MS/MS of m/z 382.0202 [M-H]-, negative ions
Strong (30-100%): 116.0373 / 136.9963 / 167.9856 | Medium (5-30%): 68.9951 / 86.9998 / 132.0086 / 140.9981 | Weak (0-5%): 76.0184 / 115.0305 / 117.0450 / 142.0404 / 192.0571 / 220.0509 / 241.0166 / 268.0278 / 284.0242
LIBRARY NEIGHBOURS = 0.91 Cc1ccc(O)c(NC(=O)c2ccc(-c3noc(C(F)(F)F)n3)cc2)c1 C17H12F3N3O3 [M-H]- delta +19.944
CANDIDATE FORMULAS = C16H9ClF3N3O3 (-2.6 ppm), C11H11F6NO5S (+3.3 ppm), C12H14ClNO11 (+5.1 ppm), C10H13F4NO8S (-6.1 ppm), C15H14Cl2F3NO3 (-7.3 ppm); 180 CHNOPSFCl formulas within 10 ppm
FORMULA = C16H9ClF3N3O3
FRAGMENTS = 167.9856 C7H3ClNO2-; 136.9963 C3F3N2O-; 132.0086 C7H2NO2-
SMILES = N(C(=O)c1ccc(-c2noc(C(F)(F)F)n2)cc1)c1cccc(Cl)c1O
INSTRUMENT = Bruker timsTOF Pro 2
COLLISION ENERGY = 60 eV
CCS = 183.4
